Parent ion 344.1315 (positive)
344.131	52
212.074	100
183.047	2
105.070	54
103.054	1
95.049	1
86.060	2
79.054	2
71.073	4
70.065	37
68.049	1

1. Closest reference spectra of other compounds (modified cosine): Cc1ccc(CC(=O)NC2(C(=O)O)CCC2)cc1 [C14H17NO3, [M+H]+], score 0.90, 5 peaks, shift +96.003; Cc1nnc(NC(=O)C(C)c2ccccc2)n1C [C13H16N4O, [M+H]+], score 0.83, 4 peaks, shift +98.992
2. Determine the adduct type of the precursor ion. [M+H]+
3. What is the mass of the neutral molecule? 343.1242
4. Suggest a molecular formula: C19H21NO3S
5. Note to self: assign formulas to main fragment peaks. 212.074 C10H14NO2S+; 105.070 C8H9+; 71.073 C4H9N+; 70.065 C4H8N+
6. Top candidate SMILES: O=S(=O)(c1ccccc1)C1CCN(C(=O)Cc2cccc(C)c2)C1
7. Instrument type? Orbitrap ID-X
8. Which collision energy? stepped or merged NCE 20/30/60
